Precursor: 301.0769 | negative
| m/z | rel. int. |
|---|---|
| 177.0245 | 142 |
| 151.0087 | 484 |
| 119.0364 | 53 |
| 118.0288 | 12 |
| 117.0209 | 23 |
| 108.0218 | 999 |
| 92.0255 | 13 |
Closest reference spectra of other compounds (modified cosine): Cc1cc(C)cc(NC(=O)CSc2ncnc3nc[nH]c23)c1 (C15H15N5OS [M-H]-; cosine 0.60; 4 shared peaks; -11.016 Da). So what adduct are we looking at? [M-H]-. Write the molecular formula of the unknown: C14H14N4O2S. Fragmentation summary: 177.0245 C7H5N4S-; 151.0087 C5H3N4S-; 119.0364 C5H3N4-; 108.0218 C6H4O2-. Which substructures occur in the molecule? methoxy, thioether, benzene ring, imidazole, pyrimidine. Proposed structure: COc1ccc(OCCSc2ncnc3nc[nH]c23)cc1. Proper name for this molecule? 6-[2-(4-methoxyphenoxy)ethylsulfanyl]-7H-purine. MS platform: Orbitrap ID-X. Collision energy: 60% (normalized).
